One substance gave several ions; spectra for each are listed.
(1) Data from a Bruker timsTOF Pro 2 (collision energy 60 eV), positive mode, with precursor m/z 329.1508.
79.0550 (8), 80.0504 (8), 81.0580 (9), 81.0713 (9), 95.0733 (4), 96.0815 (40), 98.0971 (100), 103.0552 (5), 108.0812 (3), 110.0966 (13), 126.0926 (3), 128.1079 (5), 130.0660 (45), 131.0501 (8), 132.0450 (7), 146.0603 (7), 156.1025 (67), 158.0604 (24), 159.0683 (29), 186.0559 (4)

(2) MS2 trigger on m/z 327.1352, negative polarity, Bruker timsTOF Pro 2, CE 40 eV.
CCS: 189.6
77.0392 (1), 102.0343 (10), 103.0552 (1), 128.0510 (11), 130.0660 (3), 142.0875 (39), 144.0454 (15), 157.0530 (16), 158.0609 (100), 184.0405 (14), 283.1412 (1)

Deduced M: 328.1435 from 329.1508 as [M+H]+; 328.1425 from 327.1352 as [M-H]-.
1. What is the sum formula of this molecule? C18H20N2O4
2. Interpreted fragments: from the [M+H]+ precursor, 159.0683 C10H9NO+, 156.1025 C8H14NO2+, 130.0660 C9H8N+, 98.0971 C6H12N+, 96.0815 C6H10N+
3. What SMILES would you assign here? CC1CN(C(=O)Cn2ccc(=O)c3ccccc32)CC1(C)C(=O)O
